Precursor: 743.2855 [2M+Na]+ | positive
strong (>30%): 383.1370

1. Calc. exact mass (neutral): 360.1474
2. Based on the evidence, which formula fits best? C22H20N2O3
3. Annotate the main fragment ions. 383.1370 C22H20N2NaO3+
4. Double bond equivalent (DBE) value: 14
5. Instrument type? Bruker timsTOF Pro 2
6. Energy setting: 20/40/60 eV combined
7. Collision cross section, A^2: 271.0
